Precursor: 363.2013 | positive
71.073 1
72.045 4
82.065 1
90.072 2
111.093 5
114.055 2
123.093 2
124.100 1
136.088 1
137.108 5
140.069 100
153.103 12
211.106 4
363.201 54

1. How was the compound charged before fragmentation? [M+H]+
2. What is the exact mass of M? 362.1930
3. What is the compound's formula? C16H25F3N4O2
4. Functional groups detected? amide; tertiary amine; morpholine; pyrazole; trifluoromethyl
5. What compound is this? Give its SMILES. Cc1nn(C)c(C)c1C1COCCN1C(=O)C(C)N(C)CC(F)(F)F
6. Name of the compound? 2-[methyl(2,2,2-trifluoroethyl)amino]-1-[3-(1,3,5-trimethyl-1H-pyrazol-4-yl)morpholin-4-yl]propan-1-one
7. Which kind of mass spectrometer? Bruker timsTOF Pro 2
8. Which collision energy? 20/40/60 eV combined
9. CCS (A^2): 180.5
